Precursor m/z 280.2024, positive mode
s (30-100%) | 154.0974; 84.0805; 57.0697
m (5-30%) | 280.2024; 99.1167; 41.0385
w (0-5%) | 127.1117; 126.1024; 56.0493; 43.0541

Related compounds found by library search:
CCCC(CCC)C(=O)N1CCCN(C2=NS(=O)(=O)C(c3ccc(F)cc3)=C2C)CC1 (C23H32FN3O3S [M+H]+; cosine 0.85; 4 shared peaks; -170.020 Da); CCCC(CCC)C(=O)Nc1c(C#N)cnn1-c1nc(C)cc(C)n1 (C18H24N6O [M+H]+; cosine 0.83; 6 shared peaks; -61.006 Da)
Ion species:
[M+H]+
Which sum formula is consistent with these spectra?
C15H25N3O2
Fragmentation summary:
154.0974 C7H12N3O+, 99.1167 C7H15+, 84.0805 C5H10N+, 57.0697 C4H9+, 41.0385 C3H5+
Diagnostic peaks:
84.0805 = tetrahydropyridinium (piperidine type), 57.0697 = butyl cation
Best-matching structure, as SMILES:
C1CCN(C(=O)C(CCC)C(C)C)C(c2ncon2)C1
MS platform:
Orbitrap ID-X
Which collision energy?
NCE 15/20/60 merged
